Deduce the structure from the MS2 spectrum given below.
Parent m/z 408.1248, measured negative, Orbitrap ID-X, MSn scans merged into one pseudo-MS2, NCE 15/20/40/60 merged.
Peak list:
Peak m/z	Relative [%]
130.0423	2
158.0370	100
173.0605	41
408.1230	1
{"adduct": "[M-H]-", "formula": "C23H20FNO5", "smiles": "COc1ccc2cc(OCC3(C(=O)O)CN(C(=O)c4ccc(F)cc4)C3)ccc2c1"}
